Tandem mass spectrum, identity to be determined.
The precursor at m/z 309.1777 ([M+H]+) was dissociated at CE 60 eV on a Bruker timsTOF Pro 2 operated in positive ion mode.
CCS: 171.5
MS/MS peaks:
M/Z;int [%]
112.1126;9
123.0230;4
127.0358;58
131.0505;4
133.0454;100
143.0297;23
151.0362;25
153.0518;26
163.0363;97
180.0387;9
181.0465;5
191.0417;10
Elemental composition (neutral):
C17H22F2N2O
Compound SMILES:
C1(C(C)N)CCCN(C(=O)C2CC2c2cccc(F)c2F)C1
Which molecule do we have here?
1-{1-[2-(2,3-difluorophenyl)cyclopropanecarbonyl]piperidin-3-yl}ethan-1-amine
